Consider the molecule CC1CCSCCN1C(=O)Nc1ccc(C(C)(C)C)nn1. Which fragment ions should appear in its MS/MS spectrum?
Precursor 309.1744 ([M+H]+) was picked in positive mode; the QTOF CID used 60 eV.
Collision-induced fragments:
70.0286 8 C3H4NO+
76.0215 11 C2H6NS+
87.0262 13 C4H7S+
88.0218 9 C3H6NS+
96.0317 11 C4H4N2O+
104.0166 67 C3H6NOS+
115.0579 9 C6H11S+
116.0173 8 C4H6NOS+
122.0355 27 C5H4N3O+
132.0849 7 C6H14NS+
134.0717 8 C7H8N3+
135.0434 31 C6H5N3O+
148.0510 75 C7H6N3O+
162.0668 33 C8H8N3O+
163.0748 100 C8H9N3O+
178.0981 98 C9H12N3O+
